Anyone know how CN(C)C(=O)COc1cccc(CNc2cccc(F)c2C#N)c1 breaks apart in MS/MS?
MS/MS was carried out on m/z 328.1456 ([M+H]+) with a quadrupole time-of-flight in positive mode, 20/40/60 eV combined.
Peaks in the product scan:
77.039 / 25 <C6H5+>
86.060 / 8 <C4H8NO+>
91.055 / 71 <C7H7+>
93.070 / 26 <C7H9+>
121.065 / 100 <C8H9O+>
161.060 / 6 <C10H9O2+>
164.108 / 27
192.102 / 92 <C11H14NO2+>
